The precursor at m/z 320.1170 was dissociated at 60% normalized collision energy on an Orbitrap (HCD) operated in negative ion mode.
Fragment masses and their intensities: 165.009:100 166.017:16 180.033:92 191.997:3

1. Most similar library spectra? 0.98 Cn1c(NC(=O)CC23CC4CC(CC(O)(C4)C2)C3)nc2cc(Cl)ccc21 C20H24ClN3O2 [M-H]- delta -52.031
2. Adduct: [M-H]-
3. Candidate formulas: C16H20ClN3O2 (-0.4 ppm), C8H22Cl2FN7O (-1.3 ppm), C10H21F2NO8 (+2.3 ppm), C14H24FNO2S2 (+3.2 ppm), C10H20F4N3O2P (+4.2 ppm); 20 CHNOPSFCl formulas within 5 ppm
4. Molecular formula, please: C16H20ClN3O2
5. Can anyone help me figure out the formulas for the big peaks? 180.033 C8H7ClN3-, 166.017 C7H5ClN3-
6. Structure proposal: Cn1c(NC(=O)CCC2CCOCC2)nc2c(Cl)cccc21
